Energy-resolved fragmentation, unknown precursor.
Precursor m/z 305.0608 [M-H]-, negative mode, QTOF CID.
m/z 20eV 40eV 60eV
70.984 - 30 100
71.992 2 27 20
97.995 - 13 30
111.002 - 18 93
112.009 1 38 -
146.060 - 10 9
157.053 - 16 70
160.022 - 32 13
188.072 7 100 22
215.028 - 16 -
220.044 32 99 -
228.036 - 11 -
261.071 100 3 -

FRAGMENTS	261.071 C13H13N2O2S-; 215.028 C11H7N2OS-; 146.060 C9H8NO-; 111.002 C4H3N2S-
FORMULA	C14H14N2O4S
SMILES	c1ccc(C(=O)NCc2nc(C(=O)O)cs2)cc1COC
